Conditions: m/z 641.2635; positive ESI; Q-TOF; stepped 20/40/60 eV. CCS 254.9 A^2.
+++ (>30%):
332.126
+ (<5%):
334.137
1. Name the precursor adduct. [2M+Na]+
2. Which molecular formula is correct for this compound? C19H19NO3
